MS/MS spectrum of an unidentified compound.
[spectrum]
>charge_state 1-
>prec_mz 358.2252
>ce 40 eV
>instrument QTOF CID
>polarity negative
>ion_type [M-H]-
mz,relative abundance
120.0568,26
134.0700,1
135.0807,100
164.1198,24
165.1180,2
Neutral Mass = 359.2321
Formula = C19H29N5O2
Rdbe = 8
Smiles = CCN(CC)c1ccc(NC(=O)NC2CCN(C(=O)C3CC3)CC2)cn1
